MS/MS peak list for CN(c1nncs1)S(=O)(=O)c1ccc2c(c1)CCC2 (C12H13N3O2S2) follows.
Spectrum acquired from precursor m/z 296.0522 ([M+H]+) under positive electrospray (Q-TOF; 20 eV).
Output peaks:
BEGIN PEAKS
114.0126;34 C3H4N3S+
115.0546;27 C9H7+
117.0703;401 C9H9+
145.0765;73
181.0322;572 C9H9O2S+
296.0529;999 C12H14N3O2S2+
END PEAKS
CCS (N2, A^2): 163.0
